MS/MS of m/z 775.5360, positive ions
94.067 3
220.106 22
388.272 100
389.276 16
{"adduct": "[2M+H]+", "neutral_mass": "387.2634", "formula": "C21H33N5O2", "fragments": "388.272 C21H34N5O2+", "name": "2'-{[3,4'-bipiperidine]-1'-carbonyl}-4',7'-dihydrospiro[piperidine-4,6'-pyrazolo[3,2-c][1,4]oxazine]", "smiles": "N1CCCC(C2CCN(C(=O)c3cc4n(n3)CC3(CCNCC3)OC4)CC2)C1", "instrument": "Bruker timsTOF Pro 2", "collision_energy": "60 eV", "ccs": "283.4"}
